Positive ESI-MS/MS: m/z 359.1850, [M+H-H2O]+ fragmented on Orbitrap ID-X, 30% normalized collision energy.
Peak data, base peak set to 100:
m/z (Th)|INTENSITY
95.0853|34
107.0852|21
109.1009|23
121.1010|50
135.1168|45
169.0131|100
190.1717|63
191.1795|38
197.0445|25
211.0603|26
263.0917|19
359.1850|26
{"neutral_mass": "376.1886", "precursor_ion": "C21H27O5+", "fragments": "191.1795 C14H23+, 190.1717 C14H22+, 169.0131 C7H5O5+, 135.1168 C10H15+, 121.1010 C9H13+", "formula": "C21H28O6", "rdbe": "8", "smiles": "CC12CCC3C(C)(C)C(O)CCC3(C)C1Cc1c(oc(C(=O)O)cc1=O)O2"}
